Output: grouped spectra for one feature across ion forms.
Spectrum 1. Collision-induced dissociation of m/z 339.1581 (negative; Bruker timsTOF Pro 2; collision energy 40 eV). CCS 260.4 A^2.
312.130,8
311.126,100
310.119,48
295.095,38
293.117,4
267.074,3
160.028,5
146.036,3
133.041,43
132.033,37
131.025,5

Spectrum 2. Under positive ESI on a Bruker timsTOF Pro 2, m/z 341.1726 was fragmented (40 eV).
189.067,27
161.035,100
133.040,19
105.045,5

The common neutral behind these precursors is 340.1654 from 339.1581 as [M-H]-, 340.1653 from 341.1726 as [M+H]+.
{"formula": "C17H20N6O2", "fragments": "from the [M-H]- precursor, 311.126 C15H15N6O2-, 310.119 C15H14N6O2-, 295.095 C14H11N6O2-, 133.041 C7H5N2O-, 131.025 C7H3N2O-", "smiles": "CCOc1nc2cc(C(=O)NCc3ccnc(N(C)C)n3)ccc2[nH]1", "name": "N-{[2-(dimethylamino)pyrimidin-4-yl]methyl}-2-ethoxy-1H-1,3-benzodiazole-5-carboxamide"}
